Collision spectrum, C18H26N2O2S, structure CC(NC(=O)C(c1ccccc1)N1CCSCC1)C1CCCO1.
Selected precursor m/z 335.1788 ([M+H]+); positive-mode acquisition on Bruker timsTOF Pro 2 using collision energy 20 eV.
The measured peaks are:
strong (>30%): 192.085 335.179
medium (5-30%): 114.092 204.139 232.133
weak (<5%): 194.081
Ion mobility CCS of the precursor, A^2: 182.1
